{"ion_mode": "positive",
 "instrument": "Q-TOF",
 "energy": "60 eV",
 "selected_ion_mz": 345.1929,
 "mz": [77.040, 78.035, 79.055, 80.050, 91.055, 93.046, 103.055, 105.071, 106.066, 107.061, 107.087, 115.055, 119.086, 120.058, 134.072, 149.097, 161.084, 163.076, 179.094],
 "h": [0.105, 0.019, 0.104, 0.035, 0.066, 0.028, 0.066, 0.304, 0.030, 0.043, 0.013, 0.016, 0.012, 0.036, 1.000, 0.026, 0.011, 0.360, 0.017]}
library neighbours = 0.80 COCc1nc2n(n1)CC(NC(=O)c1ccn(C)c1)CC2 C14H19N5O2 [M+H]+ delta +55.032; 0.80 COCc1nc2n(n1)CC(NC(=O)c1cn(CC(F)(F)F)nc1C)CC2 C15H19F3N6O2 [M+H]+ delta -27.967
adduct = [M+H]+
candidate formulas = C15H25FN4O4 (-1.0 ppm), C18H24N4O3 (+2.3 ppm), C16H21FN8 (-4.9 ppm), C17H28O7 (+6.2 ppm), C11H29FN6OS2 (+8.1 ppm); 41 CHNOPSFCl formulas within 10 ppm
formula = C18H24N4O3
precursor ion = C18H25N4O3+
groups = amide, methoxy, benzene ring
smiles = COCc1nc2n(n1)CC(NC(=O)c1cc(C)c(OC)c(C)c1)CC2
name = 4-methoxy-N-[2-(methoxymethyl)-5H,6H,7H,8H-[1,2,4]triazolo[1,5-a]pyridin-6-yl]-3,5-dimethylbenzamide
